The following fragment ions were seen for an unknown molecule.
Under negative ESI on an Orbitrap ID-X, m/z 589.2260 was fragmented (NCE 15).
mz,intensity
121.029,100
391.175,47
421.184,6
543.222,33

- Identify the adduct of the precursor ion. [M+HCOO]-
- Neutral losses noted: CH2O2 (formic acid from the adduct) to 543.222
- Deduce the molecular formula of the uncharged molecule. C29H36O10
- Report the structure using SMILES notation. CC(=O)OC12COC1CC(O)C1(C)C(=O)C(O)C3=C(C)C(O)CC(O)(C(OC(=O)c4ccccc4)C21)C3(C)C
- What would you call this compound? 10-Deacetylbaccatin III
